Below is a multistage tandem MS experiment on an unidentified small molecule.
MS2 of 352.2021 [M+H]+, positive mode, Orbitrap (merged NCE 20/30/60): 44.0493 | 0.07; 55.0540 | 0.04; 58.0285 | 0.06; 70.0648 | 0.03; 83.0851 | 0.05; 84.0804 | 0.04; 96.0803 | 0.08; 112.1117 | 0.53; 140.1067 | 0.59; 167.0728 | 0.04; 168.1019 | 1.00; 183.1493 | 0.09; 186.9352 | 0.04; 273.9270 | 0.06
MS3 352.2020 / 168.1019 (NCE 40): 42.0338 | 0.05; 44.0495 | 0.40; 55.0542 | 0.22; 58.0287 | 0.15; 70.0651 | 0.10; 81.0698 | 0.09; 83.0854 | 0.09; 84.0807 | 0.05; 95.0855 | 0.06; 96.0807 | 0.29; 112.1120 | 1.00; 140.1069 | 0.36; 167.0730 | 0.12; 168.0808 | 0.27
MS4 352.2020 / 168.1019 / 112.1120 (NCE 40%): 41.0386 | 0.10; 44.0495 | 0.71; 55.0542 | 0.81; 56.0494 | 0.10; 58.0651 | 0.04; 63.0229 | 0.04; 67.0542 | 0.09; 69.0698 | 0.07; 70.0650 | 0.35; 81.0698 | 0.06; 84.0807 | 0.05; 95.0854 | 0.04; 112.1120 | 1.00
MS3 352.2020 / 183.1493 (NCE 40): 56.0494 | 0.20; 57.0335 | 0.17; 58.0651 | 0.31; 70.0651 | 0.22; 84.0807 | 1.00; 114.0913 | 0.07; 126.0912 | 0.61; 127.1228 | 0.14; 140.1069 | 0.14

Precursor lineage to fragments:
C21H26N3O2+, minus C12H12N2 gives C9H14NO2+, minus C2O2 gives C7H14N+
Which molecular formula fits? C21H25N3O2
Resolved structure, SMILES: O=C(CN1CCCCCCC1=O)NC(c1ccccc1)c1ccccn1
Library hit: 2-(2-oxoazocan-1-yl)-N-[phenyl(pyridin-2-yl)methyl]acetamide
